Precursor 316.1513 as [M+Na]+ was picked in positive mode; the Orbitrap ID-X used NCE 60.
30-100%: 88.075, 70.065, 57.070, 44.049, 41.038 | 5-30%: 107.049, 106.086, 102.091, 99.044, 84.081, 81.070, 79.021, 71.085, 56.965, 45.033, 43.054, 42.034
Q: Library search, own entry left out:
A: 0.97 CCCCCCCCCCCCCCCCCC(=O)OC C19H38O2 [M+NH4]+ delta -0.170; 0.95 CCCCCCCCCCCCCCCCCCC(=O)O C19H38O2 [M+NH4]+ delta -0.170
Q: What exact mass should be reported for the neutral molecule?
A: 293.1627
Q: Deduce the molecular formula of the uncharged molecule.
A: C16H23NO4
Q: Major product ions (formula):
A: 88.075 C4H10NO+, 70.065 C4H8N+, 57.070 C4H9+
Q: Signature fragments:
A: 107.049 = hydroxybenzyl, 57.070 = butyl cation
Q: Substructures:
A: ester, amide, phenol, methoxy, benzene ring
Q: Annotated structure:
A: CCCCCC(=O)NC(Cc1ccc(O)cc1)C(=O)OC
Q: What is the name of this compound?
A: Defensamide
